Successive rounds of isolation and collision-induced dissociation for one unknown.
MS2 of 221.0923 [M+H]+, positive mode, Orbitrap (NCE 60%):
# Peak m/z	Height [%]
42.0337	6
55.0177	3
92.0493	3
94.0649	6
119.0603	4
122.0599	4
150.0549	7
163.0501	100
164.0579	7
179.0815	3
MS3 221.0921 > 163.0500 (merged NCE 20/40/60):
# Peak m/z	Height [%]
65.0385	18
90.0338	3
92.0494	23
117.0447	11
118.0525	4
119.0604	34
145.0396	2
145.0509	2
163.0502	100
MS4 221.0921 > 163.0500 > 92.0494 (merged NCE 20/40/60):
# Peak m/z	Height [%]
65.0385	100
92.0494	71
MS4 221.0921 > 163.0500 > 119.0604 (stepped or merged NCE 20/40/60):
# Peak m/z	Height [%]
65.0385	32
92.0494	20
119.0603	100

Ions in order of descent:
C11H13N2O3+ -(C3H6O)-> C8H7N2O2+ -(C2HNO2)-> C6H6N+
C11H13N2O3+ -(C3H6O)-> C8H7N2O2+ -(CO2)-> C7H7N2+
formula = C11H12N2O3
smiles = CN1CCC(=O)Nc2cc(C(=O)O)ccc21
name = 1-methyl-4-oxo-2,3,4,5-tetrahydro-1H-1,5-benzodiazepine-7-carboxylic acid
